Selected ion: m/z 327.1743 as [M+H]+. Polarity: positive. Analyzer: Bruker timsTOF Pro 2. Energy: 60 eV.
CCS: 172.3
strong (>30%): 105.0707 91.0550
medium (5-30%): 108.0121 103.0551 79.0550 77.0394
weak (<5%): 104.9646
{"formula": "C16H26N2O3S", "smiles": "CN(C)S(=O)(=O)CC(=O)NC(Cc1ccccc1)C(C)(C)C"}
